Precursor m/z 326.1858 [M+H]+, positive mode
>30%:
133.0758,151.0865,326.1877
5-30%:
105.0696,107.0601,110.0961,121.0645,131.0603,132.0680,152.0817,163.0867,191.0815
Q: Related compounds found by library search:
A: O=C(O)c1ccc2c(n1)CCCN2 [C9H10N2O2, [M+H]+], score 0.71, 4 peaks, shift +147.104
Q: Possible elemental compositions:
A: C19H23N3O2 (-1.5 ppm), C12H20FN9O (+3.2 ppm), C12H23N9S (-3.7 ppm), C14H26F3N3S (-4.4 ppm); 13 CHNOPSFCl formulas within 5 ppm
Q: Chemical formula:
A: C19H23N3O2
Q: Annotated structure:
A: O=C(Cn1cnc2c(c1=O)CCCC2)NCCCc1ccccc1
Q: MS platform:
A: Orbitrap ID-X
Q: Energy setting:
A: 45% (normalized)
